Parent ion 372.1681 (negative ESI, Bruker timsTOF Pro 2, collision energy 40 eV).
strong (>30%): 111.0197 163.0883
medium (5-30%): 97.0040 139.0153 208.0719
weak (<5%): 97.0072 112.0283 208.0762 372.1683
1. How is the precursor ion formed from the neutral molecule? [M-H]-
2. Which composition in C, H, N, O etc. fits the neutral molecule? C18H23N5O4
3. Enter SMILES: O=C1CN(CC(=O)N2CCC(Oc3cccnc3N3CCCC3)C2)C(=O)N1
